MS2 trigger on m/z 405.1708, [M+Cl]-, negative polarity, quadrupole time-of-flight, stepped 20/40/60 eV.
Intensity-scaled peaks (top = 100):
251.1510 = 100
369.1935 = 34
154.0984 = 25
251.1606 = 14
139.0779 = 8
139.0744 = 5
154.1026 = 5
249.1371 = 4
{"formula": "C20H26N4O3", "fragments": "369.1935 C20H25N4O3-; 251.1510 C12H19N4O2-; 154.0984 C7H12N3O-", "neutral_losses": "ClH (hydrogen chloride) to 369.1935", "rdbe": "10", "smiles": "COCCc1cc(NC(=O)C2CCCN2C(=O)Cc2ccccc2)n(C)n1", "name": "N-[3-(2-methoxyethyl)-1-methyl-1H-pyrazol-5-yl]-1-(2-phenylacetyl)pyrrolidine-2-carboxamide"}
